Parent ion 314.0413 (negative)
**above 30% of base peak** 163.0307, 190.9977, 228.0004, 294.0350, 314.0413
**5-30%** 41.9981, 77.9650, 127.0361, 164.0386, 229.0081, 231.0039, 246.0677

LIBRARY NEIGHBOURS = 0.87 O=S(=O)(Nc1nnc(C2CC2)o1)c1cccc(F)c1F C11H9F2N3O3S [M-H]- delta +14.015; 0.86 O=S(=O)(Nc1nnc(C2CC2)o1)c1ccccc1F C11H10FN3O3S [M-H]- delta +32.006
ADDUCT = [M-H]-
FORMULA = C12H11F2N3O3S
FRAGMENTS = 294.0350 C12H9FN3O3S-; 127.0361 C7H5F2-; 77.9650 NO2S-
SMILES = Cc1cc(F)c(S(=O)(=O)Nc2nnc(C3CC3)o2)cc1F
INSTRUMENT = Orbitrap ID-X
COLLISION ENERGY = 20% (normalized)
